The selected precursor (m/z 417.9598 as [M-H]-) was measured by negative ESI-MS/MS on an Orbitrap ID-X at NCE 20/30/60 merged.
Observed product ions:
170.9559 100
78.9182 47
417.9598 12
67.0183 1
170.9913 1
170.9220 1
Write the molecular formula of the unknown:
C17H11BrClN3O3
Exercise: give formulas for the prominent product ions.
170.9559 C5H4BrN2-, 78.9182 Br-
What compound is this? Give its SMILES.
O=C(Nc1ccc(Cl)cc1C(=O)Nc1ccc(Br)cn1)c1ccco1
